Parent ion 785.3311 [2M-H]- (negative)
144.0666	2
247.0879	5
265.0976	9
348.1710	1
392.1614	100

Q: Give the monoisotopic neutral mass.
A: 393.1689
Q: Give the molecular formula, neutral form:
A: C22H23N3O4
Q: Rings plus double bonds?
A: 13
Q: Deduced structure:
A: O=C(O)CC1CN(C(=O)CCc2nc3ccccc3n2-c2ccccc2)CCO1
Q: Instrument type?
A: Bruker timsTOF Pro 2
Q: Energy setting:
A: 40 eV
Q: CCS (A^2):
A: 264.8
